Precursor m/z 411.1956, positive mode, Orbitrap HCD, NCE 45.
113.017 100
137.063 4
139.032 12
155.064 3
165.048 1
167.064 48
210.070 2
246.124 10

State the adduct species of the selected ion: [M+H]+. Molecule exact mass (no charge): 410.1889. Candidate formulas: C19H28FN4O3P (0.0 ppm), C12H30Cl2F2N8O (-1.1 ppm), C21H26N6OS (-1.4 ppm), C13H25ClF2N10O (+3.4 ppm); 58 CHNOPSFCl formulas within 5 ppm. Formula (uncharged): C21H26N6OS. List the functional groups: amide; benzene ring; piperidine; thiazole. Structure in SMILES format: Cc1nc(C(=O)NC2CCN(c3nccs3)CC2)nn1-c1ccccc1C(C)C.
